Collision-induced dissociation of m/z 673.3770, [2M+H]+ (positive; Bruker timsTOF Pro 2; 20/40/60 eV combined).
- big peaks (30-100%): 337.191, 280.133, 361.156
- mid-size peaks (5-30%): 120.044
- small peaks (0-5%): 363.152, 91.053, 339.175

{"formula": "C21H24N2O2", "fragments": "337.191 C21H25N2O2+; 280.133 C18H18NO2+; 120.044 C7H6NO+", "groups": "amide; benzene ring", "smiles": "Cc1ccc(CCC(=O)Nc2ccc(C(=O)NC3CC3)cc2)c(C)c1"}
